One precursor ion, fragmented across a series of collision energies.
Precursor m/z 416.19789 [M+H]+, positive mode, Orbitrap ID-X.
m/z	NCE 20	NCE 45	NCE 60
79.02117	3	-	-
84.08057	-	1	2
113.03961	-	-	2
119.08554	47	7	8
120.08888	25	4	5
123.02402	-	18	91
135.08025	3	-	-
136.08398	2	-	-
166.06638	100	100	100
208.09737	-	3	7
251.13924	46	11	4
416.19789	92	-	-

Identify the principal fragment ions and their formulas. 251.13924 C13H19N2O3+, 166.06638 C9H9FNO+, 123.02402 C7H4FO+. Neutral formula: C22H26FN3O4. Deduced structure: O=C(NCCN1CCN(c2cccc3c2OCC(CO)O3)CC1)c1ccc(F)cc1. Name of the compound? Flesinoxan.
